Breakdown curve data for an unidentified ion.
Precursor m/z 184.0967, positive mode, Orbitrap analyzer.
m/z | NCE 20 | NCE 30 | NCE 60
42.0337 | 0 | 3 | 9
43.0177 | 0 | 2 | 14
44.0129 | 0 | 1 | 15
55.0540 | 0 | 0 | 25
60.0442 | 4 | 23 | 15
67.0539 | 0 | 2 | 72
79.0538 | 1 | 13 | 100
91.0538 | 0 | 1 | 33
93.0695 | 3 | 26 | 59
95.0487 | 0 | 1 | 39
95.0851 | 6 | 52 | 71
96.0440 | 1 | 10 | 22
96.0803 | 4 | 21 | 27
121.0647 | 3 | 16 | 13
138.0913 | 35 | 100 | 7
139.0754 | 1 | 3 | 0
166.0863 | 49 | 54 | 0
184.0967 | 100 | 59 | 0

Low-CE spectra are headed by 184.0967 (C9H14NO3+); high-CE spectra are headed by 79.0538 (C6H7+).
1. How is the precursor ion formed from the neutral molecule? [M+H]+
2. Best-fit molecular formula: C9H13NO3
3. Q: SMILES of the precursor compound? C1CC2CC(=O)NC2CC1C(=O)O
